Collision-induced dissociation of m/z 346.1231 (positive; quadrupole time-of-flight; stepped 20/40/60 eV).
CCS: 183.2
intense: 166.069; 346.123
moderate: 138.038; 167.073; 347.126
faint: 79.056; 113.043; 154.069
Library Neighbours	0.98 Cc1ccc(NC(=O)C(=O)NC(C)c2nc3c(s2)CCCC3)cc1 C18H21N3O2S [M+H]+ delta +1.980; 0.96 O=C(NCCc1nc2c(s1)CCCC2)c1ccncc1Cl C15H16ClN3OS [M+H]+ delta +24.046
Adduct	[M+H]+
Formula	C17H19N3O3S
Smiles	O=C(Cc1ccc([N+](=O)[O-])cc1)NCCc1nc2c(s1)CCCC2
